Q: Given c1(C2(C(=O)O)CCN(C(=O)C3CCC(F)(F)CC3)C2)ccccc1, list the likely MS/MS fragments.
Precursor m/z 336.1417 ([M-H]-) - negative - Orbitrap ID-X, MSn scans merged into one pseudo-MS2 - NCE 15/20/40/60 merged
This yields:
41.9984  33 | 117.0712  6 | 119.0504  4 | 142.0674  12 | 172.0769  3 | 250.1237  2 | 252.1393  18 | 272.1454  100 | 292.1517  91
